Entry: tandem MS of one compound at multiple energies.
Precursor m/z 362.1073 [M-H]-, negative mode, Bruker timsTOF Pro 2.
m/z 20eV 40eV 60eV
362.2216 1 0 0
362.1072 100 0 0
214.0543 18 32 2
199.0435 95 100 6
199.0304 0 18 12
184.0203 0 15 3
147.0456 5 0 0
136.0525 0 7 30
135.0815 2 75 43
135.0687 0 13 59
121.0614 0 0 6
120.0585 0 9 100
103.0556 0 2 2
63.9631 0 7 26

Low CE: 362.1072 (C18H20NO5S-) most intense. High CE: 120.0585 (C8H8O-) most intense.
fragments: 214.0543 C9H12NO3S-, 199.0435 C9H11O3S-, 199.0304 C8H9NO3S-, 135.0815 C9H11O-, 135.0687 C8H9NO-, 120.0585 C8H8O-, 63.9631 O2S-
formula: C18H21NO5S
smiles: COc1cc(C)c(S(=O)(=O)NC(Cc2ccccc2)C(=O)O)cc1C
